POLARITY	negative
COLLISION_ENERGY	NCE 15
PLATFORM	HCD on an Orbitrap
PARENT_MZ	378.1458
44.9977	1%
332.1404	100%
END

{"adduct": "[M+HCOO]-", "neutral_mass": "333.1477", "formula": "C20H19N3O2", "precursor_ion": "C21H20N3O4-", "neutral_losses": "CH2O2 (formic acid from the adduct) to 332.1404", "smiles": "O=C(Cc1c[nH]c2ccccc12)Nc1ccc2oc(C(C)C)nc2c1"}
